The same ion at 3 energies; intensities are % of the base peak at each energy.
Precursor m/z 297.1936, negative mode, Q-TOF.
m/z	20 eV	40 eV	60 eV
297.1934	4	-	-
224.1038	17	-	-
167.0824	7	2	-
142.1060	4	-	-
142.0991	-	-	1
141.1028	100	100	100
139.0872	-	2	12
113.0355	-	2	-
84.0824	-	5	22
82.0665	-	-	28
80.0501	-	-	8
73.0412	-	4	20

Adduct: [M-H]-
Formula: C14H26N4O3
Smiles: CCN(CC)C(=O)CNC(=O)NCC(=O)NC1CCCC1
